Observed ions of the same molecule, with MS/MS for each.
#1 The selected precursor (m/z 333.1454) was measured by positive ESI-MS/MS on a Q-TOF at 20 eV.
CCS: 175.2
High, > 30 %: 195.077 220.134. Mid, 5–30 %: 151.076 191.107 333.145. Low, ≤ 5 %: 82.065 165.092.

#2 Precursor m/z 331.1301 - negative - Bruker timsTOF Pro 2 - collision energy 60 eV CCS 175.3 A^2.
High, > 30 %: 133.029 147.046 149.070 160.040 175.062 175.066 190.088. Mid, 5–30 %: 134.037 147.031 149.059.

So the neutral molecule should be 332.1381 from 333.1454 as [M+H]+; 332.1374 from 331.1301 as [M-H]-.
Q: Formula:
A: C17H20N2O5
Q: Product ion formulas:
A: from the [M-H]- precursor, 190.088 C11H12NO2-, 175.066 C10H9NO2-, 160.040 C9H6NO2-, 147.046 C9H7O2-, 133.029 C8H5O2-
Q: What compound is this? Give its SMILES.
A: COc1ccc(C2CCCN2Cc2nc(C(=O)O)co2)c(OC)c1
